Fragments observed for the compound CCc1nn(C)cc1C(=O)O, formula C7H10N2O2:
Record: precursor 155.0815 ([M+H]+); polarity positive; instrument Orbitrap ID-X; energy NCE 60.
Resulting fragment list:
pk 83.0601 100 <C4H7N2+>; pk 42.0337 93; pk 56.0493 77; pk 95.0601 46 <C5H7N2+>; pk 96.0679 28 <C5H8N2+>; pk 81.0444 25 <C4H5N2+>; pk 109.0394 24 <C5H5N2O+>; pk 82.0285 20; pk 54.0336 12; pk 53.0384 10; pk 41.0259 9; pk 109.0758 8 <C6H9N2+>; pk 68.0492 7; pk 58.0285 5; pk 66.0336 4 <C4H4N+>; pk 55.0414 4; pk 41.0385 3; pk 84.0441 3; pk 67.0414 3; pk 55.0178 3
